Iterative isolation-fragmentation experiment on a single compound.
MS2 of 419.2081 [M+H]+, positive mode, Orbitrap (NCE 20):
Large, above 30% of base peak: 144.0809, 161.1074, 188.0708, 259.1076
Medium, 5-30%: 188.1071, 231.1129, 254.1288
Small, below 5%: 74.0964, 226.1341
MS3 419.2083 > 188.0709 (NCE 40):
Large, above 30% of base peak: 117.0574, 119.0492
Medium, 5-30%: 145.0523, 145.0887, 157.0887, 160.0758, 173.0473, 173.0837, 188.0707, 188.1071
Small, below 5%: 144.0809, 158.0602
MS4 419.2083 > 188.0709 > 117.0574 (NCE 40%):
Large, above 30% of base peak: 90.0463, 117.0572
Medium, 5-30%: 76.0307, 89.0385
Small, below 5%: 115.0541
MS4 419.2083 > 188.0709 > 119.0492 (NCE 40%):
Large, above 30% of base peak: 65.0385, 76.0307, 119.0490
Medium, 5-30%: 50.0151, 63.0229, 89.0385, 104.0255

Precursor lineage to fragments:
C24H27N4O3+ -(C13H17N3O)-> C11H10NO2+ -(C3H3O2)-> C8H7N+
1. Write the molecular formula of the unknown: C24H26N4O3
2. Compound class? Organic acids and derivatives > Carboxylic acids and derivatives
3. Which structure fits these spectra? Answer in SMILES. c12ccccc1c(CCNC(=O)C(C)NC(=O)c1cc3cc(OC)ccc3n1C)c[nH]2
